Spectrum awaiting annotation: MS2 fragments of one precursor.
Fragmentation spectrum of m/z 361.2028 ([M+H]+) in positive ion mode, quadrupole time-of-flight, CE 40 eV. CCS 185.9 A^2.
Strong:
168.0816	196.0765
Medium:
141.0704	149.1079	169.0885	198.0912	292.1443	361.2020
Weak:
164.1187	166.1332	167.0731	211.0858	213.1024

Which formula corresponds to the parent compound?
C22H24N4O
Compound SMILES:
c1cc(C(=O)N2CCCC2c2c(C)n[nH]c2C)c(C)nc1-c1ccccc1
